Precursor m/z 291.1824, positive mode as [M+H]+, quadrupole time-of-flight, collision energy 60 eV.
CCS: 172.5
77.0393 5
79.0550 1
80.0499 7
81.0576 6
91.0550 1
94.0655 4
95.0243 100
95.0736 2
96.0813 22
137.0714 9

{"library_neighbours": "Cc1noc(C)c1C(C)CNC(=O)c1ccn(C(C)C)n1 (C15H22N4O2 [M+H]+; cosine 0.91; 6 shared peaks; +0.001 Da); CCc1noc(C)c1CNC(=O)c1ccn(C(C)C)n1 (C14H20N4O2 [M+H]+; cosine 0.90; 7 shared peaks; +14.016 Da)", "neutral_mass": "290.1743", "formula": "C15H22N4O2", "name": "N-[2-(3,5-dimethyl-1,2-oxazol-4-yl)propan-2-yl]-1-(propan-2-yl)-1H-pyrazole-3-carboxamide", "smiles": "Cc1noc(C)c1C(C)(C)NC(=O)c1ccn(C(C)C)n1"}
